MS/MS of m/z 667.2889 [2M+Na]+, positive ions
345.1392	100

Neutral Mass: 322.1493
Formula: C17H20F2N2O2
Instrument: Bruker timsTOF Pro 2
Collision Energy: 20 eV
Ccs: 251.7
